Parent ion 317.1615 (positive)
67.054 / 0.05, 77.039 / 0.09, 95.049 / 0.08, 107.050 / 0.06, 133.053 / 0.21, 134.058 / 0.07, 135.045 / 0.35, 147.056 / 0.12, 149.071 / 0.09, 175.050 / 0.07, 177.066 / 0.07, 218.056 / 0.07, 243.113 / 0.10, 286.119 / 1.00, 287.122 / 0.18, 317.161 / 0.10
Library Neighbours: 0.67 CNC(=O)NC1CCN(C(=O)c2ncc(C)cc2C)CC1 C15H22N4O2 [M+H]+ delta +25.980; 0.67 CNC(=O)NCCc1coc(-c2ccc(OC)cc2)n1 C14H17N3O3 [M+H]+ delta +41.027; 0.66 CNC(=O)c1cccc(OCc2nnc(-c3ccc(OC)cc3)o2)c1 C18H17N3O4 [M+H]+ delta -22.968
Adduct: [M+H]+
Neutral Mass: 316.1535
Candidate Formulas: C9H26ClN6O2P (-0.4 ppm), C16H20N4O3 (+2.2 ppm), C15H24O7 (+6.4 ppm); 36 CHNOPSFCl formulas within 10 ppm
Formula: C16H20N4O3
Fragments: 286.119 C15H16N3O3+; 243.113 C14H15N2O2+; 175.050 C9H7N2O2+; 149.071 C8H9N2O+; 147.056 C8H7N2O+; 133.053 C6H5N4+; 95.049 C6H7O+; 77.039 C6H5+
Diagnostic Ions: 77.039 = phenyl
Groups: amide, methoxy, benzene ring
Smiles: CNC(=O)C1CCCC1Nc1nnc(-c2ccc(OC)cc2)o1
Instrument: Bruker timsTOF Pro 2
Collision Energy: 20/40/60 eV combined
Ccs: 179.2
